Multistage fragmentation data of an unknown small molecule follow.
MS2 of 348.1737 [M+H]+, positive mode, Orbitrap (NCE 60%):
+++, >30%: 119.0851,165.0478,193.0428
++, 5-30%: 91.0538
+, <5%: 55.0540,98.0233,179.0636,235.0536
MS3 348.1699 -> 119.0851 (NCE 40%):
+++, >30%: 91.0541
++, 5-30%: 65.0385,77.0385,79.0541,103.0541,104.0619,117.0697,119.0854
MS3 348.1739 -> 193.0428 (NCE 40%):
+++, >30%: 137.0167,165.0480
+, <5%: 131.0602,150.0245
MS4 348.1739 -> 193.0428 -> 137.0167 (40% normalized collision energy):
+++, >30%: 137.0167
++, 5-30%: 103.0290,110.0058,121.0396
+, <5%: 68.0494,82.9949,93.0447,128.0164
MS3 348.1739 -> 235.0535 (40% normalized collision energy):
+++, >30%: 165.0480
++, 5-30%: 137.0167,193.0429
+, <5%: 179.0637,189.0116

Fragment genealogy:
C18H26N3O2S+ -(C9H17NO)-> C9H9N2OS+ -(C3H4O)-> C6H5N2S+
C18H26N3O2S+ -(C7H15N)-> C11H11N2O2S+
Formula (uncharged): C18H25N3O2S. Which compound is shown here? N-CYCLOHEPTYL-2-{1-ETHYL-2-OXO-1H,2H,3H-PYRIDO[2,3-B][1,4]THIAZIN-3-YL}ACETAMIDE. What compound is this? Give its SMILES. C1(CC(=O)NC2CCCCCC2)Sc2ncccc2N(CC)C1=O.
